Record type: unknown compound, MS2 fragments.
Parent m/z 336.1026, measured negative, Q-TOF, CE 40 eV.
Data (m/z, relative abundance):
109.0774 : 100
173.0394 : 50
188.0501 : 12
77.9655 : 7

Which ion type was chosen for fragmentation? [M-H]-
Which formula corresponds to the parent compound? C15H19N3O4S
Suggested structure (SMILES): CC(C)n1cc(S(=O)(=O)NC(Cc2ccccc2)C(=O)O)cn1
